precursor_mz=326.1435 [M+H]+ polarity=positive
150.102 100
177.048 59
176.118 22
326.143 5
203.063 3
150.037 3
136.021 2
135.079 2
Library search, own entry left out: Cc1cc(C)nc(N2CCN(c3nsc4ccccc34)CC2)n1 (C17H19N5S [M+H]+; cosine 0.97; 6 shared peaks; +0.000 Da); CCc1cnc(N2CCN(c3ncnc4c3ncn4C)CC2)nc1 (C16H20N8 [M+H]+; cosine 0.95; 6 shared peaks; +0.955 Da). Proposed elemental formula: C17H19N5S. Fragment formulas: 177.048 C9H9N2S+, 176.118 C10H14N3+, 150.102 C8H12N3+. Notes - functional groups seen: benzene ring; piperazine; thiazole; pyrimidine. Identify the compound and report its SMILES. CCc1cnc(N2CCN(c3nc4ccccc4s3)CC2)nc1. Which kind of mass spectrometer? Orbitrap ID-X. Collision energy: NCE 45%.
